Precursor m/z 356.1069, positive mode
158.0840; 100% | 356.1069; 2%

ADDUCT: [M+H]+
NEUTRAL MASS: 355.0991
FORMULA: C18H17N3O3S
SMILES: CNC(=O)c1ccc(S(=O)(=O)N(C)c2cccc3cccnc23)cc1
INSTRUMENT: Orbitrap ID-X
COLLISION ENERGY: 20% (normalized)
